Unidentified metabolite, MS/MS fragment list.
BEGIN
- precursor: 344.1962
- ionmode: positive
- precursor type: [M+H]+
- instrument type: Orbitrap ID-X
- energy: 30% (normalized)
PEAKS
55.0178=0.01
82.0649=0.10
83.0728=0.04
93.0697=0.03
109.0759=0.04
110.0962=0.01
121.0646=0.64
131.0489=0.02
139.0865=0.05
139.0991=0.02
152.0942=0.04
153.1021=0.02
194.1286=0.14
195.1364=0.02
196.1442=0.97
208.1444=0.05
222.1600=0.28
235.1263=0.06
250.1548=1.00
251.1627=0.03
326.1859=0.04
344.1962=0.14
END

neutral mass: 343.1896
precursor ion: C19H26N3O3+
fragments: 250.1548 C13H20N3O2+; 196.1442 C10H18N3O+; 121.0646 C8H9O+
formula: C19H25N3O3
rdbe: 9
groups: amide; benzene ring; piperidine
smiles: CC(Oc1ccccc1)C(=O)N1CCC(c2nnc(C(C)C)o2)CC1
